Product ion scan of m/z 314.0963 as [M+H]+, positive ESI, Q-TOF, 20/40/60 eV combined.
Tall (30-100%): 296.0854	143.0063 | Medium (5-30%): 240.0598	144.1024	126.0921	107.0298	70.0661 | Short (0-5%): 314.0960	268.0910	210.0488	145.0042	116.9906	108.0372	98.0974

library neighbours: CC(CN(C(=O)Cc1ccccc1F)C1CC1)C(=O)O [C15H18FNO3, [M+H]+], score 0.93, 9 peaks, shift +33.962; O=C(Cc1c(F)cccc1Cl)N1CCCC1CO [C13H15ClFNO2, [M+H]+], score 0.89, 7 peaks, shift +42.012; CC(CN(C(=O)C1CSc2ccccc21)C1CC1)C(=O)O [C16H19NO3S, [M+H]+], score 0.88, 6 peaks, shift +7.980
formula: C15H17ClFNO3
smiles: CC(CN(C(=O)Cc1c(F)cccc1Cl)C1CC1)C(=O)O
name: 3-[2-(2-chloro-6-fluorophenyl)-N-cyclopropylacetamido]-2-methylpropanoic acid
